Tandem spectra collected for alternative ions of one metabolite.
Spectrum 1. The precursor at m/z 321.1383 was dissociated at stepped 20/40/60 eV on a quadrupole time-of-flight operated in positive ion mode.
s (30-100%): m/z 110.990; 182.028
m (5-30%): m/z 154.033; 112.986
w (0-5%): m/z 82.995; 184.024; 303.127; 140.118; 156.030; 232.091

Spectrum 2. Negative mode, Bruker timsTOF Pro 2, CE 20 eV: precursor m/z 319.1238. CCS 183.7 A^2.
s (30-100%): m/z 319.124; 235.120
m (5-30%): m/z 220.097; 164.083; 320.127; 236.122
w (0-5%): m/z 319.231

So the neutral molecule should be 320.1310 from 321.1383 as [M+H]+, 320.1311 from 319.1238 as [M-H]-.
FORMULA: C15H20N4O2S
FRAGMENTS: from the [M-H]- precursor, 235.120 C11H15N4O2-; 220.097 C10H12N4O2-; 164.083 C8H10N3O-
SMILES: CN(CC(=O)Nc1cc(C(C)(C)C)n[nH]1)C(=O)c1cccs1
